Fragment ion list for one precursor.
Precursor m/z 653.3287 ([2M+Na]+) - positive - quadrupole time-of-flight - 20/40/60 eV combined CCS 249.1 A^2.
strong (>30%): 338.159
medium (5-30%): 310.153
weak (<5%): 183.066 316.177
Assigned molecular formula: C16H21N5O2. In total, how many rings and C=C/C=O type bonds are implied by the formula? 9. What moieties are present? amide; benzene ring. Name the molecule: N-methyl-N-({2-[2-(oxolan-2-yl)ethyl]-2H-1,2,3,4-tetrazol-5-yl}methyl)benzamide. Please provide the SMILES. c1ccc(C(=O)N(C)Cc2nnn(CCC3CCCO3)n2)cc1.
